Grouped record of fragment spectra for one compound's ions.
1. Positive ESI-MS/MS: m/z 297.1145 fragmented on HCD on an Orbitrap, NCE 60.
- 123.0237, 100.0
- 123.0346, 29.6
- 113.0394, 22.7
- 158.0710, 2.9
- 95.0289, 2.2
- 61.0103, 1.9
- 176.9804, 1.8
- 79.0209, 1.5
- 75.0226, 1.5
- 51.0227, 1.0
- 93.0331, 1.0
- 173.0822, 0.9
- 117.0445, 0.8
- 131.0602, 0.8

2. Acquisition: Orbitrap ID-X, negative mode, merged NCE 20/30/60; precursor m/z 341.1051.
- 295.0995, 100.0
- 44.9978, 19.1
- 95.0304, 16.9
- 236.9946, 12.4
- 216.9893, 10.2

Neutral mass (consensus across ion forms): 296.1072 from 297.1145 as [M+H]+, 296.1069 from 341.1051 as [M+HCOO]-
FORMULA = C16H13FN4O
FRAGMENTS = from the [M+HCOO]- precursor, 295.0995 C16H12FN4O-; 95.0304 C6H4F-
SMILES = Cn1cnc(-c2cccc(NC(=O)c3ccc(F)cc3)c2)n1
